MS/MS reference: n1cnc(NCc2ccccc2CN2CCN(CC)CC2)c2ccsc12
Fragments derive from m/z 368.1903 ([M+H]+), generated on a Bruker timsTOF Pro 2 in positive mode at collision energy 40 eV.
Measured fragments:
<84.0809, 4>
<91.0543, 4>
<103.0545, 8>
<105.0704, 26>
<120.0813, 17>
<135.0020, 14>
<146.0970, 7>
<217.1712, 27>
<237.0486, 4>
<252.0598, 7>
<254.0757, 100>
<256.0731, 7>
Collision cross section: 186.6
